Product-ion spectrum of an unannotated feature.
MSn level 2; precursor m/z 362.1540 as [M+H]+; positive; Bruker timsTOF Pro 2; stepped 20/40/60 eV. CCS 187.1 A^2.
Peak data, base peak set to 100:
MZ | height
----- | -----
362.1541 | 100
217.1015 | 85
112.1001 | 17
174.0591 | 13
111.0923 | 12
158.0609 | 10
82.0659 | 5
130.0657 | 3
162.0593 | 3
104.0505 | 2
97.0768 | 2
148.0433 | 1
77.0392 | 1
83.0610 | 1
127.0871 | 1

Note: [M+H]+ assumed; M = 362.1540 - 1.0073 = 361.1467 Da.
Taking C18H23N3O3S from the 78 candidates at 10 ppm (+2.0 ppm error, RDBE 9).
Going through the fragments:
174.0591 C7H12NO2S+, loss of C11H12N2O
158.0609 C10H8NO+, loss of C8H16N2O2S
112.1001 C6H12N2+, loss of C12H12NO3S
111.0923 C6H11N2+, loss of C12H13NO3S
82.0659 C5H8N+, loss of C13H16N2O3S
Substructure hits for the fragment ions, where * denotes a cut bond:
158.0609 *Cc1cc(-c2ccccc2)no1
112.1001 *CN1CCCN(*)CC1
111.0923 *CN1CCCN(*)CC1
It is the C18H23N3O3S compound drawn as O=S(=O)(C1CC1)N1CCCN(Cc2cc(-c3ccccc3)no2)CC1.
